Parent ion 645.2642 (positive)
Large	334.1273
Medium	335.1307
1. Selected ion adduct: [2M+Na]+
2. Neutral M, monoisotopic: 311.1369
3. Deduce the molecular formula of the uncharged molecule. C15H21NO6
4. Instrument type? Bruker timsTOF Pro 2
5. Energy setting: 20/40/60 eV combined
6. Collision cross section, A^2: 230.2
